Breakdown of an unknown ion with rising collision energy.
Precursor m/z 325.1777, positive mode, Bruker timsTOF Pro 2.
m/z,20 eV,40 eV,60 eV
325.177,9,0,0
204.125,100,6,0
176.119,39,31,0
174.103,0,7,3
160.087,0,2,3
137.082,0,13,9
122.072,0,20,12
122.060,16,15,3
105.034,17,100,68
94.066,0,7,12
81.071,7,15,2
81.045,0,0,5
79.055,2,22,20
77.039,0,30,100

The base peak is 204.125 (C10H14N5+) when the collision energy is low and 77.039 (C6H5+) when it is high.
{"adduct": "[M+H]+", "fragments": "204.125 C10H14N5+; 137.082 C6H9N4+; 122.072 C6H8N3+; 122.060 C7H8NO+; 105.034 C7H5O+; 94.066 C6H8N+; 79.055 C6H7+; 77.039 C6H5+", "formula": "C17H20N6O", "smiles": "N#CCCCn1nnc(C2(NC(=O)c3ccccc3)CCCC2)n1"}
